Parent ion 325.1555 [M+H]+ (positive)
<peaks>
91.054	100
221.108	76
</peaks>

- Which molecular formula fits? C19H20N2O3
- What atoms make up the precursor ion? C19H21N2O3+
- So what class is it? Benzopyrazoles / Indazoles
- Candidate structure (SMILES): c1(Cn2nc(COC(C)(C)C(=O)O)c3ccccc32)ccccc1
- Proper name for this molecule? Bindarit
- Which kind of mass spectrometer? Orbitrap ID-X
- Collision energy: stepped or merged NCE 15/20/60
